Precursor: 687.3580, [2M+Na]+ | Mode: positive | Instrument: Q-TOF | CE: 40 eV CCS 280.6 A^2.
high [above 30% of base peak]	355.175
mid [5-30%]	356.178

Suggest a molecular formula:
C17H24N4O3
What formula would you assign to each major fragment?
355.175 C17H24N4NaO3+
